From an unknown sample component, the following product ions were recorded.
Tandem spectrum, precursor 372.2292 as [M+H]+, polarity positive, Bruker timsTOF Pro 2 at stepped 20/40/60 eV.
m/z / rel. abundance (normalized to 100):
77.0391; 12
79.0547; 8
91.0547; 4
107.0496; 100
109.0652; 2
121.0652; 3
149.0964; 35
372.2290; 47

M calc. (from [M+H]+): 372.2292 - 1.0073 = 371.2219 Da
Elemental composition C21H29N3O3 (+2.8 ppm, RDBE 9), picked from 41 formulas within 10 ppm.
Assigned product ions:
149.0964 C10H13O+, loss of C11H17N3O2
121.0652 C8H9O+, loss of C13H21N3O2
107.0496 C7H7O+, loss of C14H23N3O2
91.0547 C7H7+, loss of C14H23N3O3; benzyl/tropylium
79.0547 C6H7+, loss of C15H23N3O3
77.0391 C6H5+, loss of C15H25N3O3; phenyl
Possible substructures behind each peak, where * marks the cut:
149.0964 *Cc1ccccc1OC(C)C
107.0496 *Cc1ccccc1O*
91.0547 *Cc1ccccc1*
79.0547 *c1ccccc1*
The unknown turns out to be 4-(3-cyclopropyl-1,2,4-oxadiazol-5-yl)-4-methoxy-1-{[2-(propan-2-yloxy)phenyl]methyl}piperidine; its formula is C21H29N3O3 and its SMILES is COC1(c2nc(C3CC3)no2)CCN(Cc2ccccc2OC(C)C)CC1.
Exact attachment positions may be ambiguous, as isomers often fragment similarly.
